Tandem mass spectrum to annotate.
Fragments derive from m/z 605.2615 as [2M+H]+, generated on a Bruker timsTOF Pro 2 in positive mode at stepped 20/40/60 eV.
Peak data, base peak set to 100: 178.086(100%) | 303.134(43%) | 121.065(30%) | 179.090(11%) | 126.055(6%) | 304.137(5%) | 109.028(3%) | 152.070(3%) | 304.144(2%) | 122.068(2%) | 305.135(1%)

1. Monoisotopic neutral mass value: 302.1267
2. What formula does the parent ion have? C32H37N4O8+
3. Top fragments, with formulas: 303.134 C16H19N2O4+; 178.086 C10H12NO2+; 121.065 C8H9O+
4. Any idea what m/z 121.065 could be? C8H9O+
5. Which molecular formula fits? C16H18N2O4
6. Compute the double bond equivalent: 9
7. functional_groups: amide, benzene ring, furan
8. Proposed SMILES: Cc1ccc(C(=O)NC(C)c2ccc(OCC(N)=O)cc2)o1
9. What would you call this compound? N-{1-[4-(carbamoylmethoxy)phenyl]ethyl}-5-methylfuran-2-carboxamide
